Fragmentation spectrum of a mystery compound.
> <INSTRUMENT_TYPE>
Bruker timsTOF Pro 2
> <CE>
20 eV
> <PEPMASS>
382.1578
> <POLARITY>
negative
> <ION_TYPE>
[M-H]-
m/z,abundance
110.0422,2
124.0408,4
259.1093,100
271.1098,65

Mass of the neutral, [M-H]- basis: 382.1578 + 1.0073 = 383.1651 Da
formula_candidates=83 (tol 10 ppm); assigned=C21H22FN3O3; error=+1.5 ppm; rdbe=12
Here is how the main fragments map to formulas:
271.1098 C15H15N2O3-, loss of C6H6FN
259.1093 C14H15N2O3-, loss of C7H6FN
124.0408 C6H6NO2-, loss of C15H15FN2O
Structural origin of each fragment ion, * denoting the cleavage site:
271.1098 *CC(CC(*)=O)C(=O)NCC(=O)Nc1cccc(C)c1C
259.1093 *C(=O)CC(*)C(=O)NCC(=O)Nc1cccc(C)c1C
The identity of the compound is Cc1cccc(NC(=O)CNC(=O)C2CC(=O)N(c3ccccc3F)C2)c1C, formula C21H22FN3O3.
Mirror-image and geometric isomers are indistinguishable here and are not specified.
